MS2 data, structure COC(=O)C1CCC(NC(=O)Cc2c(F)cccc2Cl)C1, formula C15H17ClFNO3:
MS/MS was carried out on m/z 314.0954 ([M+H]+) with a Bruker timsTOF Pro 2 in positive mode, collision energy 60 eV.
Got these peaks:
- minor [below 5%]: 83.029, 94.065, 95.049, 116.990
- moderate [5-30%]: 67.054, 69.070, 84.044, 107.029, 108.037
- major [above 30% of base peak]: 112.076, 143.006
